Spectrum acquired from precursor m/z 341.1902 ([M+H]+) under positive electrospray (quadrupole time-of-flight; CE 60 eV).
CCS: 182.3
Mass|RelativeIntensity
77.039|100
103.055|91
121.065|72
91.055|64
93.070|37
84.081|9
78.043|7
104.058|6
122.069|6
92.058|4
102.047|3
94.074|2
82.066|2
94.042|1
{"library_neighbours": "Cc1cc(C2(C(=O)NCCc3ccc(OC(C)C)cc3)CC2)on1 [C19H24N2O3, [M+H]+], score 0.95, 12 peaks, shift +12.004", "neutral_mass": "340.1821", "formula": "C17H28N2O3S", "precursor_ion": "C17H29N2O3S+", "smiles": "CC(C)CS(=O)(=O)N1CCC(NC(C)c2cccc(O)c2)CC1"}
